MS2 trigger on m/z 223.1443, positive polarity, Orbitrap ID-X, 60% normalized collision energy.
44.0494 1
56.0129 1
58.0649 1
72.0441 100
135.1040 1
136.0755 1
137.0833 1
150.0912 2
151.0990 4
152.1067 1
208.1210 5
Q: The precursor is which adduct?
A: [M]+
Q: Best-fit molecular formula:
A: C12H19N2O2+
Q: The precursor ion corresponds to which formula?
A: C12H19N2O2+
Q: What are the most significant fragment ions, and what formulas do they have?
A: 208.1210 C11H16N2O2+; 151.0990 C9H13NO+; 72.0441 C3H6NO+
Q: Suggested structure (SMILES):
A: CN(C)C(=O)Oc1cccc([N+](C)(C)C)c1
Q: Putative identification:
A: Neostigmine
